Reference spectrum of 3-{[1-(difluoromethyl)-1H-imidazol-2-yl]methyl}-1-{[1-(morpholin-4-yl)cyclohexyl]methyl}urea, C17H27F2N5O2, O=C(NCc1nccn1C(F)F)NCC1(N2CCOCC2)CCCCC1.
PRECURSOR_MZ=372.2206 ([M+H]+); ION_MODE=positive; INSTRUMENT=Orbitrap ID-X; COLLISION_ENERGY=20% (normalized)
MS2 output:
<productMz>88.0756 112.1120 148.0680 174.0475 199.1802 225.1600 285.1525 372.2204</productMz>
<abundance>4 5 44 5 2 100 29 67</abundance>
<ann>"C4H10NO+" "C7H14N+" "C5H8F2N3+" "C6H6F2N3O+" "C11H23N2O+" "C12H21N2O2+" "C13H19F2N4O+" "C17H28F2N5O2+"</ann>
